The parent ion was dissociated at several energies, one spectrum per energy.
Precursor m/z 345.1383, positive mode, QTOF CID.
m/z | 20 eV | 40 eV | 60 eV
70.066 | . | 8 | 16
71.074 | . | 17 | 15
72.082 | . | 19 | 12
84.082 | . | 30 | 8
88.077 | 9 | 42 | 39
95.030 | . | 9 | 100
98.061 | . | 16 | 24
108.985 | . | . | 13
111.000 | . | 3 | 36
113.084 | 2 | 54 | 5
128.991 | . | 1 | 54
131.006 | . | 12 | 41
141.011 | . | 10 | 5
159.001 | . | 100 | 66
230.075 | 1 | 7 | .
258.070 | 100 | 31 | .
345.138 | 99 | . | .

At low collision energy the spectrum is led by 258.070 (C12H14ClFNO2+); at high energy, 95.030 (C6H4F+) takes over.
Adduct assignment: [M+H]+. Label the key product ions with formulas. 258.070 C12H14ClFNO2+, 159.001 C7H5ClFO+, 131.006 C6H5ClF+, 128.991 C6H3ClF+, 113.084 C6H11NO+, 98.061 C5H8NO+, 95.030 C6H4F+, 88.077 C4H10NO+. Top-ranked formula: C16H22ClFN2O3. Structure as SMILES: CC(C)(CNC(=O)COc1c(F)cccc1Cl)N1CCOCC1.
